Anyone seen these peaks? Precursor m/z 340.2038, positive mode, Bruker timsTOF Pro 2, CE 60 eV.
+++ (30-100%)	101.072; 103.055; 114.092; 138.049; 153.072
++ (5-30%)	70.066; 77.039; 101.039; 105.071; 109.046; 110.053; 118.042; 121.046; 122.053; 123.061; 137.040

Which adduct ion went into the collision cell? [M+H]+. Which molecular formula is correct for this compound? C17H26FN3O3. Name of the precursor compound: 3-[1-(3-fluoro-4-methoxyphenyl)ethyl]-1-methyl-1-[2-(morpholin-4-yl)ethyl]urea. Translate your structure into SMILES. COc1ccc(C(C)NC(=O)N(C)CCN2CCOCC2)cc1F.
